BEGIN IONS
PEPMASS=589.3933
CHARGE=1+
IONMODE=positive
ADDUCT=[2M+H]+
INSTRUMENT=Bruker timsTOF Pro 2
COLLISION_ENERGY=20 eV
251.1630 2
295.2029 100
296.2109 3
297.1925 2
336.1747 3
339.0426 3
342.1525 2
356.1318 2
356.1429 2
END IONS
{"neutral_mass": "294.1943", "formula": "C16H26N2O3", "rdbe": "5", "smiles": "CC1(C)CCCCN(C(=O)C(=O)N2CC3CCC(C2)O3)C1"}
